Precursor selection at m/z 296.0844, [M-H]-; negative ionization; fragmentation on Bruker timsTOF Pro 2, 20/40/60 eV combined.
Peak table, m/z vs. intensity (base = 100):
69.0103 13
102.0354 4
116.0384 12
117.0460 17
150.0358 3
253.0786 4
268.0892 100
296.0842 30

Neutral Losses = CO (carbon monoxide) to 268.0892
Formula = C16H12FN3O2
Smiles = c1cc(C(=O)Nc2cc(F)ccc2C)cc(-c2ncon2)c1
